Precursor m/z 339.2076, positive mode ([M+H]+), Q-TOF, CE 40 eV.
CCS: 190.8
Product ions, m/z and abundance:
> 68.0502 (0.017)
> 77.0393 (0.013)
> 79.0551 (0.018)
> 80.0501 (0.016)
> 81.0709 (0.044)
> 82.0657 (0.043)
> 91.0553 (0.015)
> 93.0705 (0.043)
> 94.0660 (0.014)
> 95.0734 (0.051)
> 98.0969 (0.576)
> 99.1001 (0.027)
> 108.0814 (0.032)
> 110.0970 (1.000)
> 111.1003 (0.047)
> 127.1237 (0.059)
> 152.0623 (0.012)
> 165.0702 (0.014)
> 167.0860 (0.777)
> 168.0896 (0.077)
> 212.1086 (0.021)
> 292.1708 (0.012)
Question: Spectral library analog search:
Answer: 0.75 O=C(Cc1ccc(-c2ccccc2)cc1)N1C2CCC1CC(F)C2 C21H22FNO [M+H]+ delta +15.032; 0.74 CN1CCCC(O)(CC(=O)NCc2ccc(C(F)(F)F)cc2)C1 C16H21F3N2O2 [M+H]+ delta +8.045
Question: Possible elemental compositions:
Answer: C15H32Cl2N4 (-0.2 ppm), C21H26N2O2 (+2.6 ppm), C11H27FN8OS (-2.8 ppm), C15H31ClN2O4 (+9.1 ppm), C11H30N8S2 (-9.3 ppm); 30 CHNOPSFCl formulas within 10 ppm
Question: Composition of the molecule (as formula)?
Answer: C21H26N2O2
Question: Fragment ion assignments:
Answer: 167.0860 C13H11+; 127.1237 C7H15N2+; 110.0970 C7H12N+; 98.0969 C6H12N+; 95.0734 C6H9N+; 93.0705 C7H9+; 82.0657 C5H8N+; 81.0709 C6H9+
Question: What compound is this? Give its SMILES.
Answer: CC(NC(=O)Cc1ccc(-c2ccccc2)cc1)C1(O)CCNCC1
